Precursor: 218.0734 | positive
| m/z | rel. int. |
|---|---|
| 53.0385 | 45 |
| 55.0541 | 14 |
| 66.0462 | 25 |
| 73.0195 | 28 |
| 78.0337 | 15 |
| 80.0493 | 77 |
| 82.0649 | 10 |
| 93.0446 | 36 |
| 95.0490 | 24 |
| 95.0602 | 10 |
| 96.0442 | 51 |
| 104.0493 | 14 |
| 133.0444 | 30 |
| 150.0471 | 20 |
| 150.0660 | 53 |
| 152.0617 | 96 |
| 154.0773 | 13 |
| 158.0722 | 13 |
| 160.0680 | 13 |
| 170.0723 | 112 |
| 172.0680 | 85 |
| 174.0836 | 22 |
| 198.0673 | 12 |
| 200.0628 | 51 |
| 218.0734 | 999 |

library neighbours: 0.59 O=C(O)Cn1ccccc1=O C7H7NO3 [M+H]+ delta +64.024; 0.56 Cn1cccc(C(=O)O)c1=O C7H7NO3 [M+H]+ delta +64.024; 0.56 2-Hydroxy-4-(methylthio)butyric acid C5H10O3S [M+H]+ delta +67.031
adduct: [M+H]+
formula: C8H9F2N3O2
precursor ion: C8H10F2N3O2+
fragments: 172.0680 C7H8F2N3+; 170.0723 C7H9FN3O+; 152.0617 C7H7FN3+
rdbe: 5
smiles: O=C(O)C1CCc2nnc(C(F)F)n2C1
instrument: Orbitrap ID-X, MSn scans merged into one pseudo-MS2
collision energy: stepped or merged NCE 20/40/45/60
